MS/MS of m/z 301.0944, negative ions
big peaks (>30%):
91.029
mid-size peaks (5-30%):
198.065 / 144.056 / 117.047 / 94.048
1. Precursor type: [M-H]-
2. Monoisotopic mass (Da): 302.1015
3. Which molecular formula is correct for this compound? C14H14N4O4
4. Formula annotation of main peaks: 144.056 C8H6N3-, 117.047 C7H5N2-, 91.029 C5H3N2-
5. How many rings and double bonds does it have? 10
6. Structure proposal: O=C(NC1CCOC1C(=O)O)c1cccc(-n2cccn2)n1
7. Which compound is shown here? rac-(2R,3S)-3-[6-(1H-pyrazol-1-yl)pyridine-2-amido]oxolane-2-carboxylic acid
8. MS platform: Bruker timsTOF Pro 2
9. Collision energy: 60 eV
10. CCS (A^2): 170.8
